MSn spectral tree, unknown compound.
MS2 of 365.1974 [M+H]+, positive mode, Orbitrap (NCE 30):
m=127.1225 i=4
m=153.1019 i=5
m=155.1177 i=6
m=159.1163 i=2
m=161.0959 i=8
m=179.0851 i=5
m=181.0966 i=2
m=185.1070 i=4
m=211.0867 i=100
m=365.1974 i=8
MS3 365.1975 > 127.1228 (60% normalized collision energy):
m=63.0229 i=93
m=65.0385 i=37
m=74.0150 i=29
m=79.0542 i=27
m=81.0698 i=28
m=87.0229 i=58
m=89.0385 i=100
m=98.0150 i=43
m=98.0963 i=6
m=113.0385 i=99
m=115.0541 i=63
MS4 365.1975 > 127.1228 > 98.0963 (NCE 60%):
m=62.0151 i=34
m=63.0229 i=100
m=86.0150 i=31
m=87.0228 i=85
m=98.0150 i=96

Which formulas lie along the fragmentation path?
C21H25N4O2+ -(C14H10N2O2)-> C7H15N2+ -(CH3N)-> C6H12N+
Give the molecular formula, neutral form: C21H24N4O2
2D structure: Cc1nc(NC(=O)N2CC(=O)NC3CCCCC32)ccc1-c1ccccc1
